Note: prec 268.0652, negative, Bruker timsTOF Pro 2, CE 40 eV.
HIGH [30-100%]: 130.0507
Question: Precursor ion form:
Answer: [M-H]-
Question: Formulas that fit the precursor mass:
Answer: C12H15NO4S (+1.1 ppm), C14H17Cl2N (-4.9 ppm), C9H13F2NO6 (+5.1 ppm), C8H14F2N3O3P (-6.0 ppm), C13H16FNS2 (+6.2 ppm); 23 CHNOPSFCl formulas within 10 ppm
Question: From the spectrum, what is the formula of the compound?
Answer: C12H15NO4S
Question: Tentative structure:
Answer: Cc1ccc(CC(=O)N2CCOC(C(=O)O)C2)s1
